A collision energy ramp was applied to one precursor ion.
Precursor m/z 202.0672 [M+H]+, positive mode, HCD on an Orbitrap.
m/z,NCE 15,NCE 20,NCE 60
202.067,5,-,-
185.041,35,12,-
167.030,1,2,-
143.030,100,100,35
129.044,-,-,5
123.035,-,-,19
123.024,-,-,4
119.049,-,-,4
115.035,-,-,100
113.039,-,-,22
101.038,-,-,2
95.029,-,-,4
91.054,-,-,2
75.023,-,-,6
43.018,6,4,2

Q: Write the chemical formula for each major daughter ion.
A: 185.041 C9H7F2O2+, 115.035 C6H5F2+
Q: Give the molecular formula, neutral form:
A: C9H9F2NO2
Q: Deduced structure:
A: NC(CC(=O)O)c1ccc(F)cc1F
